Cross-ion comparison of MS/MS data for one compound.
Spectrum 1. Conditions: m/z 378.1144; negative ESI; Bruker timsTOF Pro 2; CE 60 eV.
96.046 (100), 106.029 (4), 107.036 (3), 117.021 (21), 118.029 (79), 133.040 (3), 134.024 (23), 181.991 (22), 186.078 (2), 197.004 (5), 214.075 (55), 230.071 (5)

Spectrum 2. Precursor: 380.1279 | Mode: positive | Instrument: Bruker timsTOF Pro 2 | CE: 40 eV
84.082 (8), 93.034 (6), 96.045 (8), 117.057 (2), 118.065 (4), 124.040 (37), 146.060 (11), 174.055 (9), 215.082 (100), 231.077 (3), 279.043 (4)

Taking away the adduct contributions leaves 379.1217 from 378.1144 as [M-H]-, 379.1206 from 380.1279 as [M+H]+.
Formula	C17H21N3O5S
Fragments	from the [M+H]+ precursor, 279.043 C12H11N2O4S+, 215.082 C12H11N2O2+, 124.040 C6H6NO2+, 96.045 C5H6NO+, 84.082 C5H10N+
Smiles	Cc1nc(C)c(C(=O)Nc2ccc(S(=O)(=O)N3CCCC(O)C3)cc2)o1
Name	N-{4-[(3-hydroxypiperidin-1-yl)sulfonyl]phenyl}-2,4-dimethyl-1,3-oxazole-5-carboxamide
